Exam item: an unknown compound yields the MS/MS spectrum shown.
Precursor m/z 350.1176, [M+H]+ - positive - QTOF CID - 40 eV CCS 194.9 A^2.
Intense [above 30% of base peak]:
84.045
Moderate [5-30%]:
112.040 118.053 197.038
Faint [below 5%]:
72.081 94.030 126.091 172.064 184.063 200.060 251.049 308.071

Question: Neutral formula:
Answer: C16H19N3O4S
Question: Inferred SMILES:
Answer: CC(C)N1CC(c2nc(-c3ccc(S(C)(=O)=O)cc3)no2)CC1=O
